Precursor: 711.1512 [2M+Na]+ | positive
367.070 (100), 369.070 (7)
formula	C15H15F3N2O2S
instrument	Bruker timsTOF Pro 2
collision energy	stepped 20/40/60 eV
ccs	239.1
